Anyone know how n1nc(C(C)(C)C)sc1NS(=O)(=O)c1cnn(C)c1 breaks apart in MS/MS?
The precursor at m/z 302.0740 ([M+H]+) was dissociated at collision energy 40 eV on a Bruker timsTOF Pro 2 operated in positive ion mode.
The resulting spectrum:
x=145.007 y=999 | x=157.067 y=202 | x=97.040 y=160 | x=142.044 y=108 | x=220.021 y=99 | x=101.042 y=85 | x=83.060 y=70 | x=81.045 y=63 | x=147.003 y=61 | x=115.021 y=57 | x=163.959 y=39 | x=98.084 y=29 | x=124.088 y=23
